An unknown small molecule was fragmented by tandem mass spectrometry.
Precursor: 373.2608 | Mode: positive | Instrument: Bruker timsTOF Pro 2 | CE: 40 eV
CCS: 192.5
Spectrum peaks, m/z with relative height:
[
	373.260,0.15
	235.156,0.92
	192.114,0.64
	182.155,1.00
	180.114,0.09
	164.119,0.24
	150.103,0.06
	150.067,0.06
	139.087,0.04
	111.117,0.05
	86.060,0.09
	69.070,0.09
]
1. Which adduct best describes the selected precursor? [M+H]+
2. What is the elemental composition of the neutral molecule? C21H32N4O2
3. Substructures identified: amide; aniline nitrogen; morpholine; pyrrolidine; pyrimidine
4. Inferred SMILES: O=C(CC1CCCCCC1)N1CCOC(c2ccnc(N3CCCC3)n2)C1
